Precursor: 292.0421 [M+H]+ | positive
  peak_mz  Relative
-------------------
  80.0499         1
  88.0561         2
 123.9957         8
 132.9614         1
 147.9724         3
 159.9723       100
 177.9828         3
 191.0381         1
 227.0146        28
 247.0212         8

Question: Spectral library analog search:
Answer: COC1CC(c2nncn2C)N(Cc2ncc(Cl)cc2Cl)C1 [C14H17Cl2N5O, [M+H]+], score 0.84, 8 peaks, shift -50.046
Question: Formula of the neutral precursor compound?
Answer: C11H12Cl2FN3O
Question: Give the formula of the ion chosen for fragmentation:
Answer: C11H13Cl2FN3O+
Question: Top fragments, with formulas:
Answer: 247.0212 C10H10Cl2FN2+
Question: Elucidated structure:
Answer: Clc1cnc(CN2CC(F)CC2C(N)=O)c(Cl)c1
Question: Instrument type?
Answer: Bruker timsTOF Pro 2
Question: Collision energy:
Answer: 40 eV
Question: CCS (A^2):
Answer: 159.7
